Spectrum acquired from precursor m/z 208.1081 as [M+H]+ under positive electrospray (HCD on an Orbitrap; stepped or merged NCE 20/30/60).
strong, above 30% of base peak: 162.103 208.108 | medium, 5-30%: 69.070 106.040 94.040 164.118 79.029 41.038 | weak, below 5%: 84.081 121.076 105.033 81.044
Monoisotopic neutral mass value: 207.1008. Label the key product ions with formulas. 164.118 C9H14N3+, 162.103 C9H12N3+, 106.040 C5H4N3+, 94.040 C4H4N3+, 69.070 C5H9+. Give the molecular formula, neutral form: C10H13N3O2. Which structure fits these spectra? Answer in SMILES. O=C(O)c1ccnc(N2CCCCC2)n1.
